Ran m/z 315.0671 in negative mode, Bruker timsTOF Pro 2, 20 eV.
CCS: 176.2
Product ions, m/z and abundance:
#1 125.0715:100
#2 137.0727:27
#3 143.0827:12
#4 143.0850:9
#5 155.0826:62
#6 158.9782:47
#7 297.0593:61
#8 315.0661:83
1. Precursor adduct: [M-H]-
2. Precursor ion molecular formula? C14H17Cl2N2O2-
3. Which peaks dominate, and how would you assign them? 297.0593 C14H15Cl2N2O-, 158.9782 C7H5Cl2-, 155.0826 C7H11N2O2-, 143.0827 C6H11N2O2-, 137.0727 C7H9N2O-, 125.0715 C6H9N2O-
4. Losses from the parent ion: H2O (water) to 297.0593
5. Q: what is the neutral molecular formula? C14H18Cl2N2O2
6. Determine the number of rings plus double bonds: 6
7. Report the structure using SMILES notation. NC(=O)CCCNC(=O)CCCc1ccc(Cl)c(Cl)c1
